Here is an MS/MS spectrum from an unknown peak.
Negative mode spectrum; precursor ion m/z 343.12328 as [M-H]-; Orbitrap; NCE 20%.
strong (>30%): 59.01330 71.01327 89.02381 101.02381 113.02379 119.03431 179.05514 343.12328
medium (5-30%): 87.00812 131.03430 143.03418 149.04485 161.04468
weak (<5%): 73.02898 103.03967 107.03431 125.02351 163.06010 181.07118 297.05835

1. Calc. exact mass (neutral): 344.1319
2. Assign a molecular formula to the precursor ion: C12H23O11-
3. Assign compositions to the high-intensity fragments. 179.05514 C6H11O6-; 119.03431 C4H7O4-; 89.02381 C3H5O3-
4. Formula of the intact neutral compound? C12H24O11
5. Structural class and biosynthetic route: Carbohydrates; Saccharides; Disaccharides
6. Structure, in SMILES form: OCC(O)C(O)C(OC1OC(CO)C(O)C(O)C1O)C(O)CO
7. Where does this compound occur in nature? Helianthus annuus
